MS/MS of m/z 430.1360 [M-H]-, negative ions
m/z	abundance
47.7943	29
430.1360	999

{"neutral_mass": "431.1432", "formula": "C20H19F6N3O", "precursor_ion": "C20H18F6N3O-", "rdbe": "10", "instrument": "Orbitrap ID-X", "collision_energy": "NCE 20%"}
